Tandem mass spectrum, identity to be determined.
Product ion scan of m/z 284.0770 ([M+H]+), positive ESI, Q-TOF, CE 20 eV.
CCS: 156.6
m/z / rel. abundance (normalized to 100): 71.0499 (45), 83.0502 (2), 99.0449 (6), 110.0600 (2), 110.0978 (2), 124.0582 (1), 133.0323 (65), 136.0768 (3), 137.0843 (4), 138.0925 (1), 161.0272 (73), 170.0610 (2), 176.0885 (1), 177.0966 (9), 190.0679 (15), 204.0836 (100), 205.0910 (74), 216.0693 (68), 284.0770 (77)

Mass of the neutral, [M+H]+ basis: 284.0770 - 1.0073 = 283.0697 Da
Taking C10H15F2NO4S from the 31 candidates at 10 ppm (+2.6 ppm error, RDBE 3).
Annotated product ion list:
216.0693 C9H14NO3S+, loss of CH2F2O
205.0910 C9H13F2NO2+, loss of CH3O2S
204.0836 C9H12F2NO2+, loss of CH4O2S
161.0272 C6H9O3S+, loss of C4H7F2NO
133.0323 C5H9O2S+, loss of C5H7F2NO2
Annotation: CS(=O)(=O)C1(C(=O)N2CC(OC(F)F)C2)CCC1, C10H15F2NO4S
